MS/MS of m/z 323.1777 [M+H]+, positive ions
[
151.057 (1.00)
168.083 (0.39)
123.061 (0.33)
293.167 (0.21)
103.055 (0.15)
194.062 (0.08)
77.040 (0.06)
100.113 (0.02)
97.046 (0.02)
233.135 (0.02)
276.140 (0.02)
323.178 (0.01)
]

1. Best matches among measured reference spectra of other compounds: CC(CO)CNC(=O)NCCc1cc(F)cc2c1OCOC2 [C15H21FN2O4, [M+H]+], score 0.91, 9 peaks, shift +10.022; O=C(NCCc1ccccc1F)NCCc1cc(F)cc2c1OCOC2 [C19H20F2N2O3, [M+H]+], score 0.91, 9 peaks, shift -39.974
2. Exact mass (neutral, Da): 322.1693
3. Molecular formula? C17H23FN2O3
4. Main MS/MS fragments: 293.167 C16H22FN2O2+; 194.062 C10H9FNO2+; 168.083 C9H11FNO+; 151.057 C9H8FO+; 123.061 C8H8F+
5. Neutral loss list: CH2O (formaldehyde) to 293.167
6. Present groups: urea; benzene ring; aryl fluoride
7. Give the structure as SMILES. c1c(F)cc2c(c1CCNC(=O)NC(CC)CC=C)OCOC2
8. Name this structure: 1-[2-(6-fluoro-2,4-dihydro-1,3-benzodioxin-8-yl)ethyl]-3-(hex-5-en-3-yl)urea
9. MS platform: Bruker timsTOF Pro 2
10. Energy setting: 20/40/60 eV combined
